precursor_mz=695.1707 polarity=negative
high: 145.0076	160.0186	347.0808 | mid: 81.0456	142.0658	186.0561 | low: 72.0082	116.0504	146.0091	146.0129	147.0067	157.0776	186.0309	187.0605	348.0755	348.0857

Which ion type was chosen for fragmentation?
[2M-H]-
Assigned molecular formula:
C15H16N4O4S
Translate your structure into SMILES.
Cn1nccc1S(=O)(=O)NC(Cc1c[nH]c2ccccc12)C(=O)O
Can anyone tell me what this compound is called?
(2S)-3-(1H-indol-3-yl)-2-(1-methyl-1H-pyrazole-5-sulfonamido)propanoic acid
Instrument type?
Bruker timsTOF Pro 2
Energy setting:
60 eV
Collision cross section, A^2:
240.3
